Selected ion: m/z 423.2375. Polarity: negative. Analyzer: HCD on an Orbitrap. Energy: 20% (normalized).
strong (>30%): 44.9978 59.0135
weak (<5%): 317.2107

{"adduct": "[M+HCOO]-", "formula": "C22H34O5", "name": "vitexilactone", "smiles": "CC(=O)OC1CC(C)C(O)(CCC2=CC(=O)OC2)C2(C)CCCC(C)(C)C12"}
